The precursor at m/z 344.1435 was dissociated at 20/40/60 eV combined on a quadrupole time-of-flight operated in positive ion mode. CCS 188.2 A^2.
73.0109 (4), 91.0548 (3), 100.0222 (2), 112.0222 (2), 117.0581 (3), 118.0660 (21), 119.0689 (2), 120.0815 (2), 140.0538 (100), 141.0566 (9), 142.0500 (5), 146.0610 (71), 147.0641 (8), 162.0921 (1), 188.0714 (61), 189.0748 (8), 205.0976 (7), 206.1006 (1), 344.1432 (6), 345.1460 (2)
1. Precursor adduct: [M+H]+
2. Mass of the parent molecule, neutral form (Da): 343.1354
3. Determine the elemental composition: C18H21N3O2S
4. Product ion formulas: 205.0976 C11H13N2O2+, 188.0714 C11H10NO2+, 146.0610 C9H8NO+, 140.0538 C7H10NS+, 118.0660 C8H8N+, 117.0581 C8H7N+
5. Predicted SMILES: CC(=O)N1CCc2cc(C(=O)NC(C)(C)c3nc(C)cs3)ccc21
